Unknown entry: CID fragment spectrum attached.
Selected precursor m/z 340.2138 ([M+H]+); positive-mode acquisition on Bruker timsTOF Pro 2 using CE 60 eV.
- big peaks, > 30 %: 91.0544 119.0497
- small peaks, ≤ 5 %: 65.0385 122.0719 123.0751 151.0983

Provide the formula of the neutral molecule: C19H25N5O
Enter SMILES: Cc1cccc(C(=O)N2CCCN(c3ccnc(N(C)C)n3)CC2)c1
